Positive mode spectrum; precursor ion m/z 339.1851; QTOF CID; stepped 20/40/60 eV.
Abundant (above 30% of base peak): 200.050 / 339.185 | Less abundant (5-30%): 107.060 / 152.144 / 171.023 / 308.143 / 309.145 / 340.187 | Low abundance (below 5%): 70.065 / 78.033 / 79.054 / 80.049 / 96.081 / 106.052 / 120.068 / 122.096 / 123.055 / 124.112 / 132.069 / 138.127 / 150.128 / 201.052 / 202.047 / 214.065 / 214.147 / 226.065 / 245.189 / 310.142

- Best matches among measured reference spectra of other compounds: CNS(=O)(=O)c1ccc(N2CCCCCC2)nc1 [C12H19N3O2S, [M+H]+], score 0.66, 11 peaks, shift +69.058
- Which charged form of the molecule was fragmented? [M+H]+
- Possible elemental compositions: C16H26N4O2S (+0.5 ppm), C13H24F6N2O (-4.3 ppm), C23H27Cl (-6.8 ppm), C19H28FO2P (-9.7 ppm); 34 CHNOPSFCl formulas within 10 ppm
- Provide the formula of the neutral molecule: C16H26N4O2S
- For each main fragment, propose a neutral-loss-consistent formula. 308.143 C15H22N3O2S+, 214.065 C8H12N3O2S+, 171.023 C6H7N2O2S+, 152.144 C10H18N+, 107.060 C6H7N2+, 106.052 C6H6N2+
- What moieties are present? tertiary amine, sulfonamide, pyridine, piperidine
- Suggested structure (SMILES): CNS(=O)(=O)c1ccc(N2CCC3(CCN(C)CC3)CC2)nc1
